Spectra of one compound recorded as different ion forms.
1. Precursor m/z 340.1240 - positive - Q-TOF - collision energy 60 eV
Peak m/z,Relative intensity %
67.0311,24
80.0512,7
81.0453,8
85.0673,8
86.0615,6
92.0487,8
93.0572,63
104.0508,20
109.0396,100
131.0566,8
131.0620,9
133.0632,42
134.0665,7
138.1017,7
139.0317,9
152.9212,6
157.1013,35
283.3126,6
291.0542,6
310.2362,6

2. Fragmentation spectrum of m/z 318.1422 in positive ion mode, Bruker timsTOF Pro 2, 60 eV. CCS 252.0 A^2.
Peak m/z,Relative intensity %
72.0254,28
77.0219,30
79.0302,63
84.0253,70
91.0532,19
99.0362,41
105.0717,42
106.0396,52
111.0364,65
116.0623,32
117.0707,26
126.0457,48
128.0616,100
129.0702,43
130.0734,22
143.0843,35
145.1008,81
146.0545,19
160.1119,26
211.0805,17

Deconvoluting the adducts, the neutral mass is 317.1348 from 340.1240 as [M+Na]+; 317.1349 from 318.1422 as [M+H]+.
FORMULA: C17H17F2N3O
FRAGMENTS: from the [M+H]+ precursor, 145.1008 C11H13+; 129.0702 C10H9+; 128.0616 C5H7FN3+; 126.0457 C5H5FN3+; 106.0396 C5H4N3+
SMILES: Cc1ccc2c(c1)C(NC(=O)c1cc(C(F)F)ncn1)CCC2
